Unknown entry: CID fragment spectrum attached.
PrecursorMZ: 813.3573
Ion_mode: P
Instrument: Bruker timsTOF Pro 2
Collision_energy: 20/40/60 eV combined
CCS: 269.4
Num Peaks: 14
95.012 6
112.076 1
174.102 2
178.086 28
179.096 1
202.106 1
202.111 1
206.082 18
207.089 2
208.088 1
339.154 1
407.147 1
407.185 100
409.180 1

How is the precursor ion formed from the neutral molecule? [2M+H]+. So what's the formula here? C21H22N6O3. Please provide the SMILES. O=C(Nc1cccc(-c2nnnn2C2CC2)c1)C1CCN(C(=O)c2ccco2)CC1. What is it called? N-[3-(1-cyclopropyl-1H-1,2,3,4-tetrazol-5-yl)phenyl]-1-(furan-2-carbonyl)piperidine-4-carboxamide.
